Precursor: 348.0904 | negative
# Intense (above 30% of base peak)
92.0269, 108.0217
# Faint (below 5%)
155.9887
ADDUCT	[M-H]-
CANDIDATE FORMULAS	C11H20N5O4PS (+0.9 ppm), C17H19NO5S (-2.1 ppm), C15H16ClF4N3 (+2.3 ppm), C17H16FNO6 (+4.3 ppm), C15H16FN5O2S (-9.2 ppm); 85 CHNOPSFCl formulas within 10 ppm
FORMULA	C17H19NO5S
FRAGMENTS	92.0269 C6H4O-
RDBE	9
NAME	2-{4-[(2,5-dimethylphenyl)(methyl)sulfamoyl]phenoxy}acetic acid
SMILES	Cc1ccc(C)c(N(C)S(=O)(=O)c2ccc(OCC(=O)O)cc2)c1
INSTRUMENT	Bruker timsTOF Pro 2
COLLISION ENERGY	60 eV
CCS	178.2
